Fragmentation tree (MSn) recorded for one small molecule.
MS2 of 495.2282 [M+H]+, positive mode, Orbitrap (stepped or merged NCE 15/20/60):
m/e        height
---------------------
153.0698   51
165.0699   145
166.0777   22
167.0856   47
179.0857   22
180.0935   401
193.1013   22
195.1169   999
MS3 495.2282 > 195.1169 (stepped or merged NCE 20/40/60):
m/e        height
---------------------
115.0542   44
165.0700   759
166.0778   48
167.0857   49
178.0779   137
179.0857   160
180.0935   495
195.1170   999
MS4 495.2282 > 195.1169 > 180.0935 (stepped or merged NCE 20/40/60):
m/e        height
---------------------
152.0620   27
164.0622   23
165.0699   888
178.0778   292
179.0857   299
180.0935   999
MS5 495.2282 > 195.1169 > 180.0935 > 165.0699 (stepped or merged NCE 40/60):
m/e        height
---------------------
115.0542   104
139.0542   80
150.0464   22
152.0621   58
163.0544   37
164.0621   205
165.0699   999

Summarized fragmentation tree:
C31H31N2O4+ -(C16H16N2O4)-> C15H15+ -(CH3)-> C14H12+ -(CH3)-> C13H9+
Question: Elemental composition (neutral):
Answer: C31H30N2O4
Question: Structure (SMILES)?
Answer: Cc1ccc(C(NC(=O)Cc2ccc3oc(C(O)c4c(C)noc4C)cc3c2)c2ccccc2)c(C)c1
